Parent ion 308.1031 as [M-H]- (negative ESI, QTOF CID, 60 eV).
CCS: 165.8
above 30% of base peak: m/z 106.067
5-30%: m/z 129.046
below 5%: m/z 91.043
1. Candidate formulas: C12H15F4N3O2 (+1.1 ppm), C17H15N3O3 (-3.1 ppm), C16H20ClNO3 (-9.0 ppm); 40 CHNOPSFCl formulas within 10 ppm
2. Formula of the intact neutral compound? C17H15N3O3
3. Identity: 2-methyl-4-(2-{1H-pyrrolo[2,3-b]pyridin-3-yl}acetamido)benzoic acid
4. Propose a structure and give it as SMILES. Cc1cc(NC(=O)Cc2c[nH]c3ncccc23)ccc1C(=O)O
